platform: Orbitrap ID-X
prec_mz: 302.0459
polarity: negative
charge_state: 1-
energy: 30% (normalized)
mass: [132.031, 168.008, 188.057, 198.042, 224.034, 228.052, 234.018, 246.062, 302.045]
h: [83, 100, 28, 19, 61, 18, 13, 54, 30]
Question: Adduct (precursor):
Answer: [M-H]-
Question: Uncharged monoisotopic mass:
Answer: 303.0534
Question: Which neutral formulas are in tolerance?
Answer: C10H11ClFN5O3 (-0.9 ppm), C8H15F2N3O3S2 (+2.9 ppm), C19H10FNS (+4.5 ppm); 29 CHNOPSFCl formulas within 5 ppm
Question: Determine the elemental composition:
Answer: C10H11ClFN5O3
Question: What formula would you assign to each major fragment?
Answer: 224.034 C8H7ClN5O-, 168.008 C5H3ClN5-, 132.031 C5H2N5-
Question: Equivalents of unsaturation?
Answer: 7
Question: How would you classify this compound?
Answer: Purine nucleosides / Purine 2-deoxyribonucleosides
Question: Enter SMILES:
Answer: Nc1nc(Cl)nc2c1ncn2C1OC(CO)C(O)C1F
Question: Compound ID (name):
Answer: Clofarabine
